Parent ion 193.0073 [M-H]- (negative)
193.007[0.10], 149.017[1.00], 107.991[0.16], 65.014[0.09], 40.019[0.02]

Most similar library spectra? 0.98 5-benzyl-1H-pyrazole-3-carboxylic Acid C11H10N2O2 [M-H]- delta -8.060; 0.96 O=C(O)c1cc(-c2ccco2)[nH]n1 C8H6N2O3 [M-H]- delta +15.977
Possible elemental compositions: C7H8ClFO3 (-0.1 ppm), C8H6N2O2S (-2.2 ppm), C8H3F5 (-4.7 ppm); 5 CHNOPSFCl formulas within 5 ppm
Elemental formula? C8H6N2O2S
Calculate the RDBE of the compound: 7
Output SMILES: c1(C(=O)O)cc(-c2cccs2)[nH]n1
Instrument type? Orbitrap ID-X
CE: NCE 15%
